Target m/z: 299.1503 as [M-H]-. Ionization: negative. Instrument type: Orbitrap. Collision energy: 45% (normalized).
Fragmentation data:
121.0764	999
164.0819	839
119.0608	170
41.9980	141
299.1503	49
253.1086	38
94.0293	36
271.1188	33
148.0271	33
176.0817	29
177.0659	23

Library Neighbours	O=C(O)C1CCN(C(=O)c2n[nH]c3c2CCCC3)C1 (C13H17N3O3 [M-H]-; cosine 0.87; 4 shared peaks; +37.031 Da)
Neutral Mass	300.1586
Formula	C16H20N4O2
Smiles	C1CCc2c(C(=O)NCc3cccnc3OCC)n[nH]c2C1
Name	N-[(2-ETHOXYPYRIDIN-3-YL)METHYL]-4,5,6,7-TETRAHYDRO-1H-INDAZOLE-3-CARBOXAMIDE
